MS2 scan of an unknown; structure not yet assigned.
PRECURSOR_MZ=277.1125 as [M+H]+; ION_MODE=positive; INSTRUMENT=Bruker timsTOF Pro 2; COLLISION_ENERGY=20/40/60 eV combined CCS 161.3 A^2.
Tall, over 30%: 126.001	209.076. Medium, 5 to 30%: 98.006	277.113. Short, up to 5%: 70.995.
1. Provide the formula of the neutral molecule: C13H16N4OS
2. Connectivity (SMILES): Cc1ncsc1C(=O)N1CCCC1Cn1cccn1
